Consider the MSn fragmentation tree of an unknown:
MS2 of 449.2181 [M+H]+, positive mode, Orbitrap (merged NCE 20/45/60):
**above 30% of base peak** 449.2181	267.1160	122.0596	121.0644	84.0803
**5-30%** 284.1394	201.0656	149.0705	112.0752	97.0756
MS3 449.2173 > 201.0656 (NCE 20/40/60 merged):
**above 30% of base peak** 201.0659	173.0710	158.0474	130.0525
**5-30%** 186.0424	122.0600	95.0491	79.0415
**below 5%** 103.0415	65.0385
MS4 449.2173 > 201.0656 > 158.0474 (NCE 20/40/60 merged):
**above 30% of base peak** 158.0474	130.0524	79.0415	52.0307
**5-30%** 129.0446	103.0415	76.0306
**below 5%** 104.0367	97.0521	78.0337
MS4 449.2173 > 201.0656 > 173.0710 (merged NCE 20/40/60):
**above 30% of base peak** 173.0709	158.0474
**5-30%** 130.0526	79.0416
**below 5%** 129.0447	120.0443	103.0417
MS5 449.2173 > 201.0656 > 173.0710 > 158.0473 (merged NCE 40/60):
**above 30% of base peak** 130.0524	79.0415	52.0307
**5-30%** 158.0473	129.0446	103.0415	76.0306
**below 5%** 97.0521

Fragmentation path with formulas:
C25H29N4O4+ -(C14H20N2O2)-> C11H9N2O2+ -(C2H3O)-> C9H6N2O+
C25H29N4O4+ -(C14H20N2O2)-> C11H9N2O2+ -(CO)-> C10H9N2O+ -(CH3)-> C9H6N2O+
Best-fit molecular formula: C25H28N4O4. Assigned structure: c1(=O)ccc(N2CCCC(C(=O)NCc3cccc(OC)c3)C2)nn1-c1ccc(OC)cc1. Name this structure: 1-[1-(4-METHOXYPHENYL)-6-OXO-1,6-DIHYDROPYRIDAZIN-3-YL]-N-[(3-METHOXYPHENYL)METHYL]PIPERIDINE-3-CARBOXAMIDE.
